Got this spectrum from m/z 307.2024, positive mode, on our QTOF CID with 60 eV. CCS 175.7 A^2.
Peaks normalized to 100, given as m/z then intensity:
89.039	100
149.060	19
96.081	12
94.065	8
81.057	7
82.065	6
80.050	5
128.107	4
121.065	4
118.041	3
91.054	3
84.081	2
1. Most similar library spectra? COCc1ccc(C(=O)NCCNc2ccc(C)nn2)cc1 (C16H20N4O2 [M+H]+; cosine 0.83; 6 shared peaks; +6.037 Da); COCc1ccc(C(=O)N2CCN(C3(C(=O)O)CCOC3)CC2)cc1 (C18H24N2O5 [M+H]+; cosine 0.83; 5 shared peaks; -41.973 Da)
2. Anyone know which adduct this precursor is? [M+H]+
3. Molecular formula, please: C17H26N2O3
4. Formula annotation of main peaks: 149.060 C9H9O2+, 96.081 C6H10N+, 89.039 C7H5+
5. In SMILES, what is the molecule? COCc1ccc(C(=O)N(C)CC2CC(OC)CN2C)cc1
